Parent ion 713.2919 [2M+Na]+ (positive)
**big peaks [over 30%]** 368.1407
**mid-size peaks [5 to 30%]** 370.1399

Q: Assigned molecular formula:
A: C18H23N3O2S
Q: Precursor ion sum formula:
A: C36H46N6NaO4S2+
Q: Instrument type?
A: Bruker timsTOF Pro 2
Q: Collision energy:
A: 40 eV
Q: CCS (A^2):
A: 253.2
